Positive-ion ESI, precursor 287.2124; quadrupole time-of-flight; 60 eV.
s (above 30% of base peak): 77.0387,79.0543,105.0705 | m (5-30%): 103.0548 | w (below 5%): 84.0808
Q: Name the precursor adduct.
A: [M+H]+
Q: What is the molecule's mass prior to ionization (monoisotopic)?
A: 286.2045
Q: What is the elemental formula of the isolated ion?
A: C18H27N2O+
Q: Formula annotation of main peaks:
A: 105.0705 C8H9+, 79.0543 C6H7+, 77.0387 C6H5+
Q: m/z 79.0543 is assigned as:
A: C6H7+
Q: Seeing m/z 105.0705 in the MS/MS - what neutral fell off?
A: C10H18N2O
Q: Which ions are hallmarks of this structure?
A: 77.0387 = phenyl
Q: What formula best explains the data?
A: C18H26N2O
Q: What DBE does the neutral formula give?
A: 7
Q: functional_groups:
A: amide; secondary amine; benzene ring
Q: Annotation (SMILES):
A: Cc1ccccc1CNC1(C(=O)NCC2CC2)CCCC1
